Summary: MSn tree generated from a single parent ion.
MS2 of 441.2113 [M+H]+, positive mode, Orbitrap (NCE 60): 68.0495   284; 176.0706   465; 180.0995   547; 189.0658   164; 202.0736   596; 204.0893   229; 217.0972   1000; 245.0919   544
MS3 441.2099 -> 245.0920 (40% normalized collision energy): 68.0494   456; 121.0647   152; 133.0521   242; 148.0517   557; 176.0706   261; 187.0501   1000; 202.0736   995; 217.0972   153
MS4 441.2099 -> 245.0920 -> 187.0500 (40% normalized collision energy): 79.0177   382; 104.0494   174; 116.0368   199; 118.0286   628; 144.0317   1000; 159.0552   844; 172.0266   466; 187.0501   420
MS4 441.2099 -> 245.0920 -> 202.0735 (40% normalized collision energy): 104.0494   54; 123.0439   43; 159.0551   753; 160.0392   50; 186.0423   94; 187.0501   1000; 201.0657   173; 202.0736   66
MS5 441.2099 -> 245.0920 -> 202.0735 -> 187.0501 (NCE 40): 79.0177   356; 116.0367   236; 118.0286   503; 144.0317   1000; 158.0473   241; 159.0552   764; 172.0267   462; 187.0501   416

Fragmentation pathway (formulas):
C21H28F3N4O3+ -(C8H15F3N2)-> C13H13N2O3+ -(C3H6O)-> C10H7N2O2+
C21H28F3N4O3+ -(C8H15F3N2)-> C13H13N2O3+ -(C2H3O)-> C11H10N2O2+ -(CH3)-> C10H7N2O2+
1. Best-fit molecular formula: C21H27F3N4O3
2. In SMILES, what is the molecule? COc1ccc(OC)c(-c2cc(C(=O)NCC3CCN(CC(F)(F)F)CC3)n(C)n2)c1
